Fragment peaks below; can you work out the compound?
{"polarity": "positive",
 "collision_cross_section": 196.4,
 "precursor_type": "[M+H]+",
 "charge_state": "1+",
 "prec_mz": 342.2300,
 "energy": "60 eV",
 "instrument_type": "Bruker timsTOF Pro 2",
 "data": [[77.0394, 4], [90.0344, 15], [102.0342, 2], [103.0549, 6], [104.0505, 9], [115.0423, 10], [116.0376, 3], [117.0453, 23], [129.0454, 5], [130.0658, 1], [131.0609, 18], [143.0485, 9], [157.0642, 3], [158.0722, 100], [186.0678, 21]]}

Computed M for [M+H]+: 342.2300 - 1.0073 = 341.2227
Formula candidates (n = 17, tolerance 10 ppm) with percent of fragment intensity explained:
C16H28FN5O2 +0.1 ppm, 20%
C17H32N3O2P -1.4 ppm, 20%
C11H29ClFN9 +2.6 ppm, 9%
C19H27N5O +3.4 ppm, 100%
C16H31N5OS -6.5 ppm, 15%
C19H27N5O is favoured by the fragmentation data (+3.4 ppm; RDBE 9).
My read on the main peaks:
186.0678 C10H8N3O+, loss of C9H20N2
158.0722 C9H8N3+, loss of C10H20N2O
157.0642 C11H9O+, loss of C8H19N5
143.0485 C10H7O+, loss of C9H21N5
129.0454 C8H5N2+, loss of C11H23N3O
115.0423 C8H5N+, loss of C11H23N4O
104.0505 C7H6N+, loss of C12H22N4O
90.0344 C6H4N+, loss of C13H24N4O
77.0394 C6H5+, loss of C13H23N5O; phenyl
Fragment-to-structure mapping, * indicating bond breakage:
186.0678 *C(=O)c1ccc(-c2ncn(C)n2)cc1
158.0722 *c1ccc(-c2ncn(C)n2)cc1
77.0394 *c1ccc(*)cc1
It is 1-[4-(1-methyl-1H-1,2,4-triazol-3-yl)benzoyl]-4-(3-methylbutyl)piperazine, C19H27N5O; SMILES string CC(C)CCN1CCN(C(=O)c2ccc(-c3ncn(C)n3)cc2)CC1.
